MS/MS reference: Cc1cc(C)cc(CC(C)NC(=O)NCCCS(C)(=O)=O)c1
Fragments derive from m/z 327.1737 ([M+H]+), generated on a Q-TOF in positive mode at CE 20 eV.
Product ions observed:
[138.0592, 100] [C4H12NO2S+] / [121.0326, 25] [C4H9O2S+] / [147.1176, 22] [C11H15+] / [164.1439, 6] [C11H18N+] / [119.0862, 5] [C9H11+] / [190.1228, 5] [C12H16NO+] / [327.1747, 4] [C16H27N2O3S+] / [181.0650, 2]
